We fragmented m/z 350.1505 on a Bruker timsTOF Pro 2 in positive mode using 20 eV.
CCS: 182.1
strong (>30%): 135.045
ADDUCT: [M+H]+
FORMULA: C20H19N3O3
PRECURSOR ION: C20H20N3O3+
FRAGMENTS: 135.045 C8H7O2+
GROUPS: amide; benzene ring; pyrazole
SMILES: CC(C(=O)N(Cc1ccc2c(c1)OCO2)c1ccccc1)n1cccn1
